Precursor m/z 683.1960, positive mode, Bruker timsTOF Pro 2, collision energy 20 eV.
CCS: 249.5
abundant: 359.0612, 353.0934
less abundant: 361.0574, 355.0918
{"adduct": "[2M+Na]+", "formula": "C17H18N2O3S", "precursor_ion": "C34H36N4NaO6S2+"}
